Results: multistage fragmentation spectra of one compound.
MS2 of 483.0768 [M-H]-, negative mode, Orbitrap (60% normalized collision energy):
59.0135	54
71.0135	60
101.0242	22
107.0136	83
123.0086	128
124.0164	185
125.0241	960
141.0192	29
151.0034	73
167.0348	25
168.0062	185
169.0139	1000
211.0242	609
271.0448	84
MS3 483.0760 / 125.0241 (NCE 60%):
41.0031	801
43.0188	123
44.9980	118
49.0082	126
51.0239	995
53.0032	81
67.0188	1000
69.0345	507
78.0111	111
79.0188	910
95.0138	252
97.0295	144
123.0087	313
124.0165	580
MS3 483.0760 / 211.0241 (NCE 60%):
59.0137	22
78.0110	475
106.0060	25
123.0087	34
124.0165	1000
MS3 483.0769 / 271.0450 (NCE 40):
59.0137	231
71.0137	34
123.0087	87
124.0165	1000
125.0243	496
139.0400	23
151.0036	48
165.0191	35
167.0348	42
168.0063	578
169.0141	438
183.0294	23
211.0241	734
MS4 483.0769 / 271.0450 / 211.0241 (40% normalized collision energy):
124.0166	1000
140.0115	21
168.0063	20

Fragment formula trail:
C20H19O14-, minus C14H14O11 gives C6H5O3-
C20H19O14-, minus C11H12O8 gives C9H7O6-
C20H19O14-, minus C9H8O6 gives C11H11O8-, minus C2H4O2 gives C9H7O6-
1. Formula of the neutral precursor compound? C20H20O14
2. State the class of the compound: Tannins
3. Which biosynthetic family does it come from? Shikimates and Phenylpropanoids > Phenolic acids (C6-C1) > Gallotannins
4. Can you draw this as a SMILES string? O=C(OCC1OC(OC(=O)c2cc(O)c(O)c(O)c2)C(O)C(O)C1O)c1cc(O)c(O)c(O)c1
5. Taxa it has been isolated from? Phyllanthus emblica, Terminalia chebula, Vachellia tortilis, among others
